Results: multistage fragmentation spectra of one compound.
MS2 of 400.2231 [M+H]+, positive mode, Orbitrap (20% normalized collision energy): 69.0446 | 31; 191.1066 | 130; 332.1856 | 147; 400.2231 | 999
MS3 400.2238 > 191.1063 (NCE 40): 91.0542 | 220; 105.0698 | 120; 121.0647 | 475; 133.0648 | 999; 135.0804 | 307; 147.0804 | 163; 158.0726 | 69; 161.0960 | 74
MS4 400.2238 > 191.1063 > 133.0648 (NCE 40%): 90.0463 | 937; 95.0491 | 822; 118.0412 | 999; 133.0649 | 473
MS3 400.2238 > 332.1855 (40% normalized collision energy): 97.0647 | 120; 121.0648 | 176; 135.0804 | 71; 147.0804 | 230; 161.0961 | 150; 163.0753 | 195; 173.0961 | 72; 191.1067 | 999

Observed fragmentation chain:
C22H30N3O4+ -(C10H15N3O2)-> C12H15O2+ -(C3H6O)-> C9H9O+
C22H30N3O4+ -(C3H4N2)-> C19H26NO4+
{"formula": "C22H29N3O4", "smiles": "c1(C2(C(=O)NC3CC(Cn4ccnc4)CC3O)CCOCC2)ccc(OC)cc1"}
